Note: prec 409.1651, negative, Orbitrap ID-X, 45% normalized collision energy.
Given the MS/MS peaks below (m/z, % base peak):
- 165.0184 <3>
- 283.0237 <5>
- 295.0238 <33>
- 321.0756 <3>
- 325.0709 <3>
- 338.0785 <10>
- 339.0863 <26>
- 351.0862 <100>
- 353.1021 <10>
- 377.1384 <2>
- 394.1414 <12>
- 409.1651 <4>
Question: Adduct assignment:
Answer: [M-H]-
Question: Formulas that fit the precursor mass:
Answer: C24H26O6 (-1.4 ppm), C15H25F3N6O2S (+2.9 ppm), C18H31ClO8 (+4.0 ppm), C12H24ClFN10O3 (+4.5 ppm); 68 CHNOPSFCl formulas within 5 ppm
Question: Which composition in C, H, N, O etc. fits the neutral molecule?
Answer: C24H26O6
Question: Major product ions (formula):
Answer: 394.1414 C23H22O6-; 351.0862 C20H15O6-; 339.0863 C19H15O6-
Question: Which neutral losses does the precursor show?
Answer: CH3 (a methyl radical) to 394.1414
Question: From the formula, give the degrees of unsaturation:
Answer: 12
Question: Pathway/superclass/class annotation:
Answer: Shikimates and Phenylpropanoids > Xanthones
Question: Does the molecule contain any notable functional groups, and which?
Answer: phenol, methoxy, benzene ring, prenyl
Question: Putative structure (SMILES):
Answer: COc1c(O)cc2oc3cc(O)c4c(c3c(=O)c2c1CC=C(C)C)OC(C)(C)CC4
Question: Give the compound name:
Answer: 1-Isomangostin
Question: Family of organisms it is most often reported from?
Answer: Clusiaceae
